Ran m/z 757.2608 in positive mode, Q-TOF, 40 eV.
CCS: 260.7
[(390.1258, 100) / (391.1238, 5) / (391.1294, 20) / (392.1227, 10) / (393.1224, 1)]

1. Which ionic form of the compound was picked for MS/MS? [2M+Na]+
2. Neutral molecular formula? C20H21N3O2S
3. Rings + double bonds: 12
